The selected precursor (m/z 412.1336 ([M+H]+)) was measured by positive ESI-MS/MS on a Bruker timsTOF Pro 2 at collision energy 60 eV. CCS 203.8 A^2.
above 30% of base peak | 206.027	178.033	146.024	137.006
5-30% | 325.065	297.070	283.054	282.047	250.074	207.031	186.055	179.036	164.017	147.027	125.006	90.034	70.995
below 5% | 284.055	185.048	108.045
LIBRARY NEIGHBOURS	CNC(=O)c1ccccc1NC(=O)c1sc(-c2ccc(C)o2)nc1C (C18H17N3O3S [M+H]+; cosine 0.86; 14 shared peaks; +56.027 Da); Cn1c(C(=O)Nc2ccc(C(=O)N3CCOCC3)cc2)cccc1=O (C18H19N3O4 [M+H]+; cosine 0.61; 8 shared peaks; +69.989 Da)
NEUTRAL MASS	411.1253
CANDIDATE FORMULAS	C14H25ClF3NO7 (-2.0 ppm), C21H21N3O4S (+2.5 ppm), C19H24ClFN3O2P (-3.8 ppm), C11H27FN3O8PS (+5.5 ppm), C18H22F5NO2S (-6.9 ppm); 179 CHNOPSFCl formulas within 10 ppm
FORMULA	C21H21N3O4S
FRAGMENTS	325.065 C17H13N2O3S+; 283.054 C15H11N2O2S+; 206.027 C10H8NO2S+; 186.055 C11H8NO2+; 178.033 C9H8NOS+; 164.017 C8H6NOS+; 146.024 C8H4NO2+; 90.034 C6H4N+
RDBE	13
SMILES	Cc1ccc(-c2nc(C)c(C(=O)Nc3ccccc3C(=O)N3CCOCC3)s2)o1
